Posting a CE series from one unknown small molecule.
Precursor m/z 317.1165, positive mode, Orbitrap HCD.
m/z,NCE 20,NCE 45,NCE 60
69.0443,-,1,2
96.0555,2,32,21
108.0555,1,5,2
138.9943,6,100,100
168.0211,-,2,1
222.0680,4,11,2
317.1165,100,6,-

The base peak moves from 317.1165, C16H18ClN4O+, at the lowest energy to 138.9943, C7H4ClO+, at the highest.
Q: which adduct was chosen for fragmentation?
[M+H]+
Note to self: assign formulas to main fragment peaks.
222.0680 C12H13ClNO+, 138.9943 C7H4ClO+, 96.0555 C4H6N3+
Elemental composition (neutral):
C16H17ClN4O
Any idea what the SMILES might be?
O=C(c1ccccc1Cl)N1CCC(Nc2ccncn2)CC1
